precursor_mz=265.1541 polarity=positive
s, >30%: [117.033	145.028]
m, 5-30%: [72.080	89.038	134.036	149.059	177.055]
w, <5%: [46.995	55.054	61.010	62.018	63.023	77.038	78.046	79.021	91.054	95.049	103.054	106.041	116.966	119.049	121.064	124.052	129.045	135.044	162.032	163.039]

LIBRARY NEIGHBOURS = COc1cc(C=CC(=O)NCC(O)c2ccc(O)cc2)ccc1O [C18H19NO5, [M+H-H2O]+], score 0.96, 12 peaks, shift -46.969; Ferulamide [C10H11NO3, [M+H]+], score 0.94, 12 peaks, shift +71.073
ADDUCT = [M+H]+
NEUTRAL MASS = 264.1474
CANDIDATE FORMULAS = C9H21ClN6O (+1.1 ppm), C14H20N2O3 (-2.2 ppm), C7H17FN8O2 (+3.7 ppm); 7 CHNOPSFCl formulas within 5 ppm
FORMULA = C14H20N2O3
FRAGMENTS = 177.055 C10H9O3+, 149.059 C9H9O2+, 145.028 C9H5O2+, 117.033 C8H5O+, 89.038 C7H5+
DIAGNOSTIC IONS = 177.055 = feruloyl acylium, 91.054 = benzyl/tropylium
NP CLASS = Alkaloids; Ornithine alkaloids
SMILES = COc1cc(C=CC(=O)NCCCCN)ccc1O
NAME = Feruloylputrescine
INSTRUMENT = Orbitrap ID-X
COLLISION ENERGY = NCE 60%
